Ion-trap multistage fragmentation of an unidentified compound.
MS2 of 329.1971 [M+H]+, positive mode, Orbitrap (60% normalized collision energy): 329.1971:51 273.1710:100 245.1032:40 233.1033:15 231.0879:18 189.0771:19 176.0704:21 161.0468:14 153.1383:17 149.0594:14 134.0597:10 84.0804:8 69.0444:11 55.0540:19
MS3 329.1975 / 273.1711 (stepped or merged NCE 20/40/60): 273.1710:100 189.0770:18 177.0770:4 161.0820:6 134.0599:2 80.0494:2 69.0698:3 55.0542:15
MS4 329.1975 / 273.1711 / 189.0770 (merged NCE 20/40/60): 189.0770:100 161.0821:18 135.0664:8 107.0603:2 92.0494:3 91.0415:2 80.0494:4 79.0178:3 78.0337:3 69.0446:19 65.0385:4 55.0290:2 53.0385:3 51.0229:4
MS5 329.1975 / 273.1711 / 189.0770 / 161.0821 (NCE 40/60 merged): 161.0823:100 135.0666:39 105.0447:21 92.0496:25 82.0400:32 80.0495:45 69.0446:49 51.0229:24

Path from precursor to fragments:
C18H25N4O2+, minus C3H4O gives C15H21N4O+, minus C6H12 gives C9H9N4O+, minus CO gives C8H9N4+
FORMULA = C18H24N4O2
SMILES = CC1CCN(c2nnc(-c3ccc4c(c3)OCCO4)n2C)CC1C
